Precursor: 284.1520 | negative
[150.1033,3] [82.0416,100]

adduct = [M-H]-
neutral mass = 285.1590
formula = C15H19N5O
fragments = 82.0416 C3H4N3-
smiles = O=C(NCc1ccncc1)Nc1ccnn1C1CCCC1
instrument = Bruker timsTOF Pro 2
collision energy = 40 eV
ccs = 173.7
